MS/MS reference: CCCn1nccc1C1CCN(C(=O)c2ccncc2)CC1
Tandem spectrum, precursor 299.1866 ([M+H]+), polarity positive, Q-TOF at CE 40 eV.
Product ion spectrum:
weak (0-5%): m/z 94.067; 135.056; 189.103; 229.147; 239.129
medium (5-30%): m/z 80.050; 95.061; 135.092; 137.108; 150.103; 299.188
strong (30-100%): m/z 78.035; 106.030; 257.140
CCS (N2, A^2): 182.7
